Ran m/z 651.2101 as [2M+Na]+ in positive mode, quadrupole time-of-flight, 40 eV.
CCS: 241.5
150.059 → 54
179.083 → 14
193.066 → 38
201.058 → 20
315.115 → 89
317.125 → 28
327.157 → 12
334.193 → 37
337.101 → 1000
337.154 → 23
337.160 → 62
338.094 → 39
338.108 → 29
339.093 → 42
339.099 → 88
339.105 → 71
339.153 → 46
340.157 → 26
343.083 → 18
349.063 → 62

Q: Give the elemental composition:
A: C14H19FN2O3S
Q: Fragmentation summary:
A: 150.059 C5H12NO2S+
Q: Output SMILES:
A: CCN(CC)S(=O)(=O)CC(=O)N1CCc2cccc(F)c21
